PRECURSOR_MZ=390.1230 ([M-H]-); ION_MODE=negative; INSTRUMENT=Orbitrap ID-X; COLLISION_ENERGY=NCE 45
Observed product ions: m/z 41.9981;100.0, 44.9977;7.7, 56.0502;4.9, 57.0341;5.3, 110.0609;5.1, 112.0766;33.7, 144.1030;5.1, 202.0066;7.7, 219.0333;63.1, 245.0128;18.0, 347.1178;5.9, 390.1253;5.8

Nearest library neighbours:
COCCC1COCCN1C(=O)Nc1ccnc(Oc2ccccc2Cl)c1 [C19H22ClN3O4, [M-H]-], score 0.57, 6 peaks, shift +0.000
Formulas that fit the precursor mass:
C10H24ClFN7O4P (+0.7 ppm), C19H22ClN3O4 (+1.0 ppm), C15H29ClF2NO2PS (-2.7 ppm), C15H26ClF3NO3P (+3.0 ppm), C13H31ClN3O2PS2 (+4.8 ppm); 61 CHNOPSFCl formulas within 5 ppm
Chemical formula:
C19H22ClN3O4
Class-specific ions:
41.9981 = cyanate
Equivalents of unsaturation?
10
Which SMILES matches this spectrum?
COCC1(O)CCN(C(=O)Nc2ccnc(Oc3ccccc3Cl)c2)CC1
